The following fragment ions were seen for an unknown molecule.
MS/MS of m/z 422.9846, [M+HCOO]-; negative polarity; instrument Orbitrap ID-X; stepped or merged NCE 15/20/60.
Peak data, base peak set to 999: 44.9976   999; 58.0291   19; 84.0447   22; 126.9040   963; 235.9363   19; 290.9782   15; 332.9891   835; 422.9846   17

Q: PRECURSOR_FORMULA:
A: C13H13FIN2O5-
Q: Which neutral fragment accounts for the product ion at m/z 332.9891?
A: C2H2O4
Q: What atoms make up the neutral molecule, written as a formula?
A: C12H12FIN2O3
Q: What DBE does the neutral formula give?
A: 7
Q: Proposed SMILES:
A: CC(=O)NCC1CN(c2ccc(I)c(F)c2)C(=O)O1
